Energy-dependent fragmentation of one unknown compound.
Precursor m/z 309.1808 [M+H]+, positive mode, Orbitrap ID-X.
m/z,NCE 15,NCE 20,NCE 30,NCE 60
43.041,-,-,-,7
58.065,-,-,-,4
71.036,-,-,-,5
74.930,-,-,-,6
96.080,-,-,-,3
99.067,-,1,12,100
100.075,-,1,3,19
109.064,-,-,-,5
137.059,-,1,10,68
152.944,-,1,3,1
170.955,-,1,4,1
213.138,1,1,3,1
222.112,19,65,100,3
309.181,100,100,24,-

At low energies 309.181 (C16H25N2O4+) dominates the spectrum; 99.067 (C5H9NO+) does so at high energies.
Question: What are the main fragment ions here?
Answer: 222.112 C12H16NO3+; 137.059 C8H9O2+; 100.075 C5H10NO+; 99.067 C5H9NO+
Question: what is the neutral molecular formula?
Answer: C16H24N2O4
Question: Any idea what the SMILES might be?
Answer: COc1ccc(OCC(=O)NCCCN2CCOCC2)cc1
